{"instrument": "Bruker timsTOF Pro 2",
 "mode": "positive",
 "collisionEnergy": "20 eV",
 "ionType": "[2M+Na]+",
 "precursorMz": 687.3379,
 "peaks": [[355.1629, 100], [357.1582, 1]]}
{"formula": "C18H24N2O4"}
